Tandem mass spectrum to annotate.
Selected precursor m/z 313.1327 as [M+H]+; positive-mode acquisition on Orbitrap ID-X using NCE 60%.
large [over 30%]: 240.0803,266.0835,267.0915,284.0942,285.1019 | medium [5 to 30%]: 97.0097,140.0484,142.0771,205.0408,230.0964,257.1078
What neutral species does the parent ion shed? C2H4 (ethylene) to 285.1019, C2H6O (ethanol) to 267.0915. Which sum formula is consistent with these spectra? C21H16N2O. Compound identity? 2-ethoxy-4-phenyl-5H-indeno[1,2-b]pyridine-3-carbonitrile. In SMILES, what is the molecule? C(C)Oc1nc2c(c(-c3ccccc3)c1C#N)Cc1ccccc1-2.
